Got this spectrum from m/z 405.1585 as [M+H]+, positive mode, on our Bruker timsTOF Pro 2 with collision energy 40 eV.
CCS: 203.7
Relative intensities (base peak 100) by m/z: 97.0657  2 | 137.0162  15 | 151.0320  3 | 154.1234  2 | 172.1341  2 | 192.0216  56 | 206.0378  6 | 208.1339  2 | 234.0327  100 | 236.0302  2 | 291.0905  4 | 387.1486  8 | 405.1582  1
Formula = C21H25ClN2O4
Rdbe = 10
Smiles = CC1CN(C(=O)CCc2ncc(-c3ccccc3Cl)o2)CC2(CCOCC2)O1
